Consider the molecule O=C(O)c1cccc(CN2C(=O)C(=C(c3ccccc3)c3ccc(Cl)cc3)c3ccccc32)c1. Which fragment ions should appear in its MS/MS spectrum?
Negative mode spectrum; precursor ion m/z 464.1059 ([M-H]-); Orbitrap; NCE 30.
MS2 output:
mz[464.1051] = 0.61
mz[420.1144] = 0.67
mz[419.1082] = 0.32
mz[392.1199] = 0.39
mz[330.0673] = 0.54
mz[329.0599] = 1.00
mz[199.0315] = 0.36
